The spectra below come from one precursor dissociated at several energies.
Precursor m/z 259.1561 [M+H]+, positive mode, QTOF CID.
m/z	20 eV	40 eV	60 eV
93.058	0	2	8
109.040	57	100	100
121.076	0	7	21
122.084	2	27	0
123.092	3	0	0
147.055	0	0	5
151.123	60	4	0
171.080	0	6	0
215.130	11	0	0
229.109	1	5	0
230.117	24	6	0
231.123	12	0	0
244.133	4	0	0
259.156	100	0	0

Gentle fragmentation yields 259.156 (C14H19N4O+) as the main ion, while stronger fragmentation makes 109.040 (C5H5N2O+) the main ion.
- Formula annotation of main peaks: 231.123 C12H15N4O+, 230.117 C12H14N4O+, 215.130 C12H15N4+, 151.123 C9H15N2+, 122.084 C7H10N2+, 121.076 C7H9N2+, 109.040 C5H5N2O+
- Suggest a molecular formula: C14H18N4O
- Can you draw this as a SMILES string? CCN(C)c1cccc(NC(=O)c2cc(C)n[nH]2)c1
- Structure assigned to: N-{3-[ethyl(methyl)amino]phenyl}-3-methyl-1H-pyrazole-5-carboxamide
